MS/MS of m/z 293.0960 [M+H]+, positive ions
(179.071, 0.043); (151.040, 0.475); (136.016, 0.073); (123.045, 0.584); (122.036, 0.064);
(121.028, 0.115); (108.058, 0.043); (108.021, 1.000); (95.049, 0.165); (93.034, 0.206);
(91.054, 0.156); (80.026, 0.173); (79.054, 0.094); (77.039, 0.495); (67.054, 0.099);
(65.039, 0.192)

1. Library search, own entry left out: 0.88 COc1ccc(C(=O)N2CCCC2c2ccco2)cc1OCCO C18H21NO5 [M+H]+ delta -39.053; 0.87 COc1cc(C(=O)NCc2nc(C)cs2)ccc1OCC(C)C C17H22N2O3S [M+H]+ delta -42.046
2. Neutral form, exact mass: 292.0882
3. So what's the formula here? C14H16N2O3S
4. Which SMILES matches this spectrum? CCOc1cc(C(=O)Nc2nc(C)cs2)ccc1OC
5. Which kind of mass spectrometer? Bruker timsTOF Pro 2
6. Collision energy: 60 eV
7. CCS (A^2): 170.9
